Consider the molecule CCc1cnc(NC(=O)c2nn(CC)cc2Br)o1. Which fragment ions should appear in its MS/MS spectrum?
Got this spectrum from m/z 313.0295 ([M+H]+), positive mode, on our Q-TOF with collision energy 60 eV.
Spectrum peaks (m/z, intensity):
intense, > 30 % at m/z 172.935 [C4H2BrN2O+].
moderate, 5–30 % at m/z 116.934, 117.930, 200.967 [C6H6BrN2O+].
CCS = 162.1
